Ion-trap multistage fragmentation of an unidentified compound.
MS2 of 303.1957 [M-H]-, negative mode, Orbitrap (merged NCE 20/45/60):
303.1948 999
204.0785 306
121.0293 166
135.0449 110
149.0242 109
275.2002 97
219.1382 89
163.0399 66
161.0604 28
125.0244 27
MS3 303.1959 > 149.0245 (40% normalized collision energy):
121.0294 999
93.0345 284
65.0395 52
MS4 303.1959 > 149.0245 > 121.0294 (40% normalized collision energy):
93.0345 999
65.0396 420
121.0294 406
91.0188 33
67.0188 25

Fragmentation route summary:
C19H27O3- -(C11H22)-> C8H5O3- -(CO)-> C7H5O2-
Which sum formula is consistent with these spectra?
C19H28O3
NP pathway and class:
Polyketides > Aromatic polyketides
Report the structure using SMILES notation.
CCCCCCCc1c(O)cc(CC=C(C)C)c(O)c1C=O
Annotated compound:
Flavoglaucin
